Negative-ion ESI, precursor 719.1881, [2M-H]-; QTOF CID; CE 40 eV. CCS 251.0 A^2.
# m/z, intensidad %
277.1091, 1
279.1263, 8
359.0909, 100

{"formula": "C17H17ClN4O3", "precursor_ion": "C34H33Cl2N8O6-", "groups": "carboxylic acid; amide; benzene ring; pyrrolidine; aryl chloride", "name": "(2R)-1-[1-(2-chlorophenyl)-5-cyclopropyl-1H-1,2,4-triazole-3-carbonyl]pyrrolidine-2-carboxylic acid", "smiles": "O=C(O)C1CCCN1C(=O)c1nc(C2CC2)n(-c2ccccc2Cl)n1"}
